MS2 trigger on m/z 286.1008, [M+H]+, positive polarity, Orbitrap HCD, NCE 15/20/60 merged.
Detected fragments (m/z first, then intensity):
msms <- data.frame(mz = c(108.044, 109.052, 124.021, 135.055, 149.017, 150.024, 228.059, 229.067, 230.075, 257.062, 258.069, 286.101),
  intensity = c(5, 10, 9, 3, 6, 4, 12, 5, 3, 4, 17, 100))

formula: C15H15N3OS
groups: aniline nitrogen; benzene ring; thiophene; pyrimidine
smiles: N(c1ccc(OCC)cc1)c1ncnc2sc(C)cc12
